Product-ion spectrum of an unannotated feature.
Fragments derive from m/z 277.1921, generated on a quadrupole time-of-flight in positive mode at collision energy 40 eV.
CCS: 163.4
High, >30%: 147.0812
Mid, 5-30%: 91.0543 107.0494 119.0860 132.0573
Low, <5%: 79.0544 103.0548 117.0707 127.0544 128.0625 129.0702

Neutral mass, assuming [M+H]+: 277.1921 - 1.0073 = 276.1848 Da.
10 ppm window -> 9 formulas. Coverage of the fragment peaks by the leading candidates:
C16H24N2O2 +3.8 ppm, 99%
C11H25ClN6 +6.9 ppm, 72%
C11H22F2N6 -9.3 ppm, 5%
C9H21FN8O +9.4 ppm, 75%
Most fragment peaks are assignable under C16H24N2O2, so it is kept (+3.8 ppm, RDBE 6).
With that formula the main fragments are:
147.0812 C10H11O+, loss of C6H14N2O
132.0573 C9H8O+, loss of C7H17N2O
119.0860 C9H11+, loss of C7H14N2O2
107.0494 C7H7O+, loss of C9H18N2O; hydroxybenzyl
91.0543 C7H7+, loss of C9H18N2O2; benzyl/tropylium
Interpreted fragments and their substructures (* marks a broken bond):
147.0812 *CCc1ccc2c(c1)CCO2
132.0573 *Cc1ccc2c(c1)CCO2
The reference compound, OCCC1CN(CCc2ccc3c(c2)CCO3)CCN1, has the formula C16H24N2O2.
